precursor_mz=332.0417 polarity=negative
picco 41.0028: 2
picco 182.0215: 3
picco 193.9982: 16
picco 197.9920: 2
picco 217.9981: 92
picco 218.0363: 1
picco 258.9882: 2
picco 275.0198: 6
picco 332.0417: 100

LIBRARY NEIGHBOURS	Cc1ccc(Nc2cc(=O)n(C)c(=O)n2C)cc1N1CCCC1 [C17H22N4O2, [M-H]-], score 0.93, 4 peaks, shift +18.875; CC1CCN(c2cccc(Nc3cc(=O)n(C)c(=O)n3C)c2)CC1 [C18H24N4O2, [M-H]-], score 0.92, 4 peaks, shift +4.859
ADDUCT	[M-H]-
FORMULA	C13H11ClF3N3O2
NAME	6-[4-chloro-3-(trifluoromethyl)anilino]-1,3-dimethyl-2,4(1H,3H)-pyrimidinedione
SMILES	Cn1c(Nc2ccc(Cl)c(C(F)(F)F)c2)cc(=O)n(C)c1=O
INSTRUMENT	Orbitrap ID-X
COLLISION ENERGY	stepped or merged NCE 20/45/60
